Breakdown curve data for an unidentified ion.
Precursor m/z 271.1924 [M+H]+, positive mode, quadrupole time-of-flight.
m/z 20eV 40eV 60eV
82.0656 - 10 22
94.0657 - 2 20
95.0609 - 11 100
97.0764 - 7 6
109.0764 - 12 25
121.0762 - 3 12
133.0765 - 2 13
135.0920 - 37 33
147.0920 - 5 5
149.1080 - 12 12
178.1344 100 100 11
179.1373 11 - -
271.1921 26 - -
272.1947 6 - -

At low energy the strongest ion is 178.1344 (C10H16N3+), but at high energy 95.0609 (C5H7N2+) outgrows it.
FRAGMENTS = 178.1344 C10H16N3+, 149.1080 C9H13N2+, 135.0920 C8H11N2+, 133.0765 C8H9N2+, 121.0762 C7H9N2+, 109.0764 C6H9N2+, 95.0609 C5H7N2+, 94.0657 C6H8N+
FORMULA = C16H22N4
SMILES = Cc1cc(C2CCCN(CCc3ccccn3)C2)n[nH]1
